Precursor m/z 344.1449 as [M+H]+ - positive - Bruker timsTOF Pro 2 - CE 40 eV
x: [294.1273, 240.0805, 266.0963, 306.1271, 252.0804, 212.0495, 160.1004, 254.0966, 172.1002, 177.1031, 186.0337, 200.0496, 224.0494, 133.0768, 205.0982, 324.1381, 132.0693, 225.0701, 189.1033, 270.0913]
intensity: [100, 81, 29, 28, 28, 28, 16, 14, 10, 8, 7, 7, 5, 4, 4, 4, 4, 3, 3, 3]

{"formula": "C15H22FN3O3S", "name": "N-(cyclopropylmethyl)-6-[3-fluoro-3-(hydroxymethyl)piperidin-1-yl]pyridine-3-sulfonamide", "smiles": "O=S(=O)(NCC1CC1)c1ccc(N2CCCC(F)(CO)C2)nc1"}
